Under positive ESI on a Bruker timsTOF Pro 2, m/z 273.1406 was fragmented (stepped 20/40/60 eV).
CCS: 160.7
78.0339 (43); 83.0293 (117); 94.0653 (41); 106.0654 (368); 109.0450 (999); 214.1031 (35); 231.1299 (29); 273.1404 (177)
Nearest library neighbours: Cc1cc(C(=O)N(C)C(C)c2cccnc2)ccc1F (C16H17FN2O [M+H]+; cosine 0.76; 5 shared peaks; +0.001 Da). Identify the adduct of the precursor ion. [M+H]+. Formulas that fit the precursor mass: C16H17FN2O (+3.1 ppm), C8H16N8O3 (-4.5 ppm), C11H17F5N2 (+7.8 ppm), C11H20N4O2S (+9.7 ppm); 19 CHNOPSFCl formulas within 10 ppm. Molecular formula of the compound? C16H17FN2O. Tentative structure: CC(=O)N(CCc1ccccn1)Cc1ccc(F)cc1.
